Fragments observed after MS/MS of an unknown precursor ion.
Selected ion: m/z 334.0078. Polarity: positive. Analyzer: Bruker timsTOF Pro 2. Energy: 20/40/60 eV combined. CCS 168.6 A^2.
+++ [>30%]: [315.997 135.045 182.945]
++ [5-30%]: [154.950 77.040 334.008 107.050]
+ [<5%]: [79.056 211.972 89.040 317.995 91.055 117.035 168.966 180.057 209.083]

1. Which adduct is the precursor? [M+H]+
2. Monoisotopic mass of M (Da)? 333.0001
3. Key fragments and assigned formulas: 315.997 C15H11BrNO2+; 182.945 C7H4BrO+; 135.045 C8H7O2+
4. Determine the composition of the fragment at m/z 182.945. C7H4BrO+
5. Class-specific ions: 91.055 = benzyl/tropylium, 77.040 = phenyl
6. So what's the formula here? C15H12BrNO3
7. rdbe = 10
8. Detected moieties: carboxylic acid, amide, benzene ring, aryl bromide
9. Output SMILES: O=C(O)c1cccc(CNC(=O)c2ccccc2Br)c1
10. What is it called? 3-{[(2-bromophenyl)formamido]methyl}benzoic acid
